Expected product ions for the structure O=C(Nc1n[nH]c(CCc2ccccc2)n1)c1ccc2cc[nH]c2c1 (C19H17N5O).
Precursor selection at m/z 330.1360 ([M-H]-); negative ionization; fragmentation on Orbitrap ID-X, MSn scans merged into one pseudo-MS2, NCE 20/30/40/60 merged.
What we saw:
strong (>30%): 96.044 134.097 187.098 195.113
medium (5-30%): 116.050 122.023 167.118 213.077 330.134
weak (<5%): 41.014 55.019 118.066
